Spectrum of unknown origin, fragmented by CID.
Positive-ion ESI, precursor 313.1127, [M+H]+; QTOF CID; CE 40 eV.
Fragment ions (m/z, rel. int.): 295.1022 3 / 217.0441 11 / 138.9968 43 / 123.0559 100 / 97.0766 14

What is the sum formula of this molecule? C16H16N4OS
Any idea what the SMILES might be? C(c1ccccc1)c1csc(NC(=O)c2cc(C)nn2C)n1
What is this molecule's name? N-(4-benzyl-1,3-thiazol-2-yl)-1,3-dimethyl-1H-pyrazole-5-carboxamide
